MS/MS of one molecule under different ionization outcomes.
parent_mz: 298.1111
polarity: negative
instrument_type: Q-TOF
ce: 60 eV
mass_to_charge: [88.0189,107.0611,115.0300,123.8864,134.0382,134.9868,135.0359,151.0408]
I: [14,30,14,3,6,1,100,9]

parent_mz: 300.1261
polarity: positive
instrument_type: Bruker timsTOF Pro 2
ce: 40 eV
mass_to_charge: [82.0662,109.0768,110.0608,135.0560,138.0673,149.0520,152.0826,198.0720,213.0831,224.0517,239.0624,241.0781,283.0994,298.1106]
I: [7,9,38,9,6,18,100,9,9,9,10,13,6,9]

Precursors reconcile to 299.1184 from 298.1111 as [M-H]-; 299.1188 from 300.1261 as [M+H]+.
Elemental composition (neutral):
C15H14FN5O
Fragment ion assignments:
from the [M+H]+ precursor, 241.0781 C14H10FN2O+; 239.0624 C14H8FN2O+; 152.0826 C7H10N3O+; 149.0520 C8H6FN2+; 135.0560 C7H7N2O+
Enter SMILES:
N#Cc1cc(F)ccc1N1CCC(c2cc(O)nc(N)n2)C1
